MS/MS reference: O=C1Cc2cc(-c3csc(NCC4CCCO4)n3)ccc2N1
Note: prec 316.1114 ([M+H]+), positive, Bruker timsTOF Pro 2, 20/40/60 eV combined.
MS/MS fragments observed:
#1 {85.0649, 40} "C5H9O+"
#2 {146.0605, 40}
#3 {157.0525, 36}
#4 {162.0377, 119}
#5 {177.0486, 33}
#6 {190.0324, 50}
#7 {204.0593, 54} "C10H10N3S+"
#8 {205.0452, 61}
#9 {231.0467, 46}
#10 {232.0545, 332} "C11H10N3OS+"
#11 {244.0545, 92} "C12H10N3OS+"
#12 {316.1122, 999} "C16H18N3O2S+"
CCS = 176.0
